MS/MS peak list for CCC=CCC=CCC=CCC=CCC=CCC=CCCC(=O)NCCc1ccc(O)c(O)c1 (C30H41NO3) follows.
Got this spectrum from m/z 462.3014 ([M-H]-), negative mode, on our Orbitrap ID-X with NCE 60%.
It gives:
#ProductMz	RA
41.9981	8
58.0293	23
72.0449	5
95.0498	6
107.0498	5
108.0211	4
121.0290	8
122.0369	38
123.0447	100
134.0369	40
135.0447	13
147.0322	6
152.0712	7
178.0505	12
261.0693	8
309.0595	5
